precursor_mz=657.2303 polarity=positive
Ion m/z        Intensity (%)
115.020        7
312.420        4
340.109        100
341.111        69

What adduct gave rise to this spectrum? [2M+Na]+
How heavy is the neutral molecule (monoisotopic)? 317.1198
Which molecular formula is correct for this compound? C16H19N3O2S
What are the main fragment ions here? 340.109 C16H19N3NaO2S+; 115.020 C5H7OS+
Functional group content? amide; thioether; benzene ring
Structure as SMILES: o1nc(-c2ccc(C)cc2)nc1CSC(C)C(=O)NCC=C
Instrument: Bruker timsTOF Pro 2
Collision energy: stepped 20/40/60 eV
Collision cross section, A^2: 237.2
